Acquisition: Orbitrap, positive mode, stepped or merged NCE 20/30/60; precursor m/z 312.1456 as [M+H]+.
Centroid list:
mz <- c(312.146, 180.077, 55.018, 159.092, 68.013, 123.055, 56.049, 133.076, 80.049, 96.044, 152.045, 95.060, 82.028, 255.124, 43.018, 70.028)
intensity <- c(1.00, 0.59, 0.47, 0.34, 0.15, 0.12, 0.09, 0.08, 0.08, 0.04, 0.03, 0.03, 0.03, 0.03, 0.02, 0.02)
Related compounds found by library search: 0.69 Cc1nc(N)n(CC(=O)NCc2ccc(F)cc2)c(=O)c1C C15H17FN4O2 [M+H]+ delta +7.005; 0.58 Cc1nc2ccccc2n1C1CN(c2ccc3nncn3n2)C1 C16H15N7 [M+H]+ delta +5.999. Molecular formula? C16H17N5O2. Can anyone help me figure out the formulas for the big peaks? 180.077 C8H10N3O2+, 159.092 C10H11N2+, 56.049 C3H6N+. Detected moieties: benzene ring, imidazole, pyrimidine. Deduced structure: Cc1nc2ccccc2n1C1CN(c2cc(=O)n(C)c(=O)[nH]2)C1.
